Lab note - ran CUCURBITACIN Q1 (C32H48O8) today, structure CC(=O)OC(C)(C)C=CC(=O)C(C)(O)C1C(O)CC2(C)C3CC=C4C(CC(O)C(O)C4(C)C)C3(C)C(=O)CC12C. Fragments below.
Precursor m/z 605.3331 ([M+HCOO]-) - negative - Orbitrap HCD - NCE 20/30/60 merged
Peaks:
44.9976 100 CHO2-
59.0133 57 C2H3O2-
499.3059 15 C30H43O6-
605.3318 12
413.2328 5 C25H33O5-
85.0652 5 C5H9O-
275.1643 3 C17H23O3-
303.1588 3 C18H23O4-
